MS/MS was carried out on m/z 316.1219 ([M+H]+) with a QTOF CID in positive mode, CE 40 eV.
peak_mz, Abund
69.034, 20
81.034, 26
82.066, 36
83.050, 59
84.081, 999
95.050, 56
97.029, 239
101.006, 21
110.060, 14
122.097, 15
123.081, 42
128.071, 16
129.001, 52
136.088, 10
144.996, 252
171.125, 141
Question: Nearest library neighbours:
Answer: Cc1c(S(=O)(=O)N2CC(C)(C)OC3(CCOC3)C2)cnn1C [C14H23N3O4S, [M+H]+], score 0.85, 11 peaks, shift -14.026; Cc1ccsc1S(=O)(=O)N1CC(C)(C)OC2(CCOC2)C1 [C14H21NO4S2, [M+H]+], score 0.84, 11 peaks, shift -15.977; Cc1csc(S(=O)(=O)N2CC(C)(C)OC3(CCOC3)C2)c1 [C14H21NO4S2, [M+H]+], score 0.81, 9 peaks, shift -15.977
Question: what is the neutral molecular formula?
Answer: C14H21NO5S
Question: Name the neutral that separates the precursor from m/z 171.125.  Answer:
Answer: C5H5O3S
Question: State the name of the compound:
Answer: 7,7-dimethyl-9-[(5-methylfuran-2-yl)sulfonyl]-2,6-dioxa-9-azaspiro[4.5]decane
Question: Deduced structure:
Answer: Cc1ccc(S(=O)(=O)N2CC(C)(C)OC3(CCOC3)C2)o1
